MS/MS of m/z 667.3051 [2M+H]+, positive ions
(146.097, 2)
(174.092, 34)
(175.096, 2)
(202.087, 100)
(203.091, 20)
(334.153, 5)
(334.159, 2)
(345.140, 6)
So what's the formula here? C20H19N3O2. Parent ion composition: C40H39N6O4+. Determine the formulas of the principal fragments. 334.153 C20H20N3O2+, 202.087 C12H12NO2+, 174.092 C11H12NO+. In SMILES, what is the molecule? Cc1ccc(C#N)cc1NC(=O)CN1C(=O)CCCc2ccccc21. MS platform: Bruker timsTOF Pro 2. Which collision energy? 40 eV. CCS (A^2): 255.2.
